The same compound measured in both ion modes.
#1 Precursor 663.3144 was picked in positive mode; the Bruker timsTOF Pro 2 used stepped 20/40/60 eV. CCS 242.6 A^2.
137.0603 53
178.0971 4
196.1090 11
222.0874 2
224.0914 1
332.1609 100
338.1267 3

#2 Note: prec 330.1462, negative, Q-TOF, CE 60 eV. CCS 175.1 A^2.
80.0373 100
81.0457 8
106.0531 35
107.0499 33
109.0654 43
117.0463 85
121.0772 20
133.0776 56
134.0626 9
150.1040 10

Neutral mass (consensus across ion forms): 331.1536 from 663.3144 as [2M+H]+, 331.1535 from 330.1462 as [M-H]-
Formula: C17H21N3O4
Fragments: from the [2M+H]+ precursor, 332.1609 C17H22N3O4+, 196.1090 C9H14N3O2+, 178.0971 C9H12N3O+, 137.0603 C8H9O2+
Smiles: Cc1c(C)oc(C)c1C(=O)N1CCCCC1c1[nH]ncc1C(=O)O
